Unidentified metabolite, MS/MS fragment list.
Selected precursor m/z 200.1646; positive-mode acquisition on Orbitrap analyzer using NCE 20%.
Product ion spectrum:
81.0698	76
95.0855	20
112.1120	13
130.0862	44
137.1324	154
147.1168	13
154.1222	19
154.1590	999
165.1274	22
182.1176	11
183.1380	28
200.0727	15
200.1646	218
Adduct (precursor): [M+H]+
Precursor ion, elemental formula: C11H22NO2+
Characteristic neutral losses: CH2O2 (formic acid (or H2O + CO)) to 154.1590
Based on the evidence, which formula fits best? C11H21NO2
Equivalents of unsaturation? 2
Give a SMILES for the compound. CC1CCC(C(C)C)C(N)(C(=O)O)C1
